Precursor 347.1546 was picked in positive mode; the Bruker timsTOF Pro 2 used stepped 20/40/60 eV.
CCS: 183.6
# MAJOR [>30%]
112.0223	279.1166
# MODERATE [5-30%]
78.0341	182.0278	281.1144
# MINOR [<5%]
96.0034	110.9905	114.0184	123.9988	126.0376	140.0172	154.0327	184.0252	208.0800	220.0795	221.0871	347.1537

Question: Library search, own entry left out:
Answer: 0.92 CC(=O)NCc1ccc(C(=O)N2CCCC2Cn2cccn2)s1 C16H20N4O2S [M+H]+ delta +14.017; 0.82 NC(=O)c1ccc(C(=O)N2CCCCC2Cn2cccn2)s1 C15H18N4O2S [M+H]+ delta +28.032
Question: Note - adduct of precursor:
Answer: [M+H]+
Question: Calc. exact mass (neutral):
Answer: 346.1463
Question: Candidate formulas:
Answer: C12H25F3N4S2 (+0.1 ppm), C17H22N4O2S (+2.8 ppm), C10H27N4O5PS (+9.7 ppm); 69 CHNOPSFCl formulas within 10 ppm
Question: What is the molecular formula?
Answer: C17H22N4O2S
Question: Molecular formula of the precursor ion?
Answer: C17H23N4O2S+
Question: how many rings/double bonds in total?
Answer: 9
Question: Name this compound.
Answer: N-[(5-{2-[(1H-pyrazol-1-yl)methyl]piperidine-1-carbonyl}thiophen-2-yl)methyl]acetamide
Question: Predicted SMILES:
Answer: CC(=O)NCc1ccc(C(=O)N2CCCCC2Cn2cccn2)s1
